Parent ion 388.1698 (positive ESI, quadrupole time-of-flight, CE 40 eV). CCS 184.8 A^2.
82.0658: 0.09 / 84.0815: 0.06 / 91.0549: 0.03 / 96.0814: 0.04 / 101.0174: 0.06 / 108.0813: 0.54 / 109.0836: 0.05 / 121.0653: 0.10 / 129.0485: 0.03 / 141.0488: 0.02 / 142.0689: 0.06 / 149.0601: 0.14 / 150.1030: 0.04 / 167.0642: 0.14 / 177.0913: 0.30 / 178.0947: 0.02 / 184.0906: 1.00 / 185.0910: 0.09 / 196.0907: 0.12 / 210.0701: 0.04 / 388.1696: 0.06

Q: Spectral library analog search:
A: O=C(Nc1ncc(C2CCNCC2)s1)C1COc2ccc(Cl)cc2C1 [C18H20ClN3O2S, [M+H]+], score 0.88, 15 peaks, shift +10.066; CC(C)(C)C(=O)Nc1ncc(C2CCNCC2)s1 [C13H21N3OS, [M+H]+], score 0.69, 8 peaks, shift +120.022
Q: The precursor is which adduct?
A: [M+H]+
Q: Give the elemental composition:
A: C20H25N3O3S
Q: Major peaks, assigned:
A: 184.0906 C8H14N3S+, 177.0913 C11H13O2+, 167.0642 C8H11N2S+
Q: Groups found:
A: amide, secondary amine, benzene ring, piperidine, thiazole
Q: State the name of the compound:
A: 6-ethoxy-N-[5-(piperidin-4-yl)-1,3-thiazol-2-yl]-3,4-dihydro-2H-1-benzopyran-3-carboxamide
Q: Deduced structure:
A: CCOc1ccc2c(c1)CC(C(=O)Nc1ncc(C3CCNCC3)s1)CO2
